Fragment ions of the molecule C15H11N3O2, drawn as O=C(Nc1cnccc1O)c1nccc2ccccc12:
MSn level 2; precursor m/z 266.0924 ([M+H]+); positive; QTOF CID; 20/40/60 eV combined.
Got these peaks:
#|m/z|relative abundance
1|75.0222|30
2|77.0385|49
3|101.0388|145
4|128.0498|1000
5|130.0656|38
6|156.0444|45
7|222.1032|294
8|248.0822|241
9|266.0927|195
Collision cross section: 159.2
